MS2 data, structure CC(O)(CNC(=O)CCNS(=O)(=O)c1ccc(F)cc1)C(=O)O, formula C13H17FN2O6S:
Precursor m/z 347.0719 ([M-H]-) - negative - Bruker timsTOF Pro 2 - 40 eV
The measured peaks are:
big peaks: 174.003 [C6H5FNO2S-]. mid-size peaks: 98.025 [C4H4NO2-] 110.042 114.056 [C5H8NO2-] 118.051 [C4H8NO3-] 126.056 [C6H8NO2-] 172.062 [C7H10NO4-]. small peaks: 72.046 [C3H6NO-].
Collision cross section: 169.6
